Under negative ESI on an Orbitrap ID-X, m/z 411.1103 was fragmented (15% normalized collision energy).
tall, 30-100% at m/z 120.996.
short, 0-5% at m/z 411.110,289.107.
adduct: [M-H]-
formula: C19H24O8S
smiles: CC1CCCC(SCC(O)C(=O)O)CC(=O)c2c(O)cc(O)cc2CC(=O)O1
name: Sumalarin C
reported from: Penicillium sumatraense
